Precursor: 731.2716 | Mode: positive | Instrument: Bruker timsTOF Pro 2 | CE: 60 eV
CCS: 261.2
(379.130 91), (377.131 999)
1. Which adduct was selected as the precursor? [2M+Na]+
2. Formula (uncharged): C17H23FN2O3S
3. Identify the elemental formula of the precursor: C34H46F2N4NaO6S2+
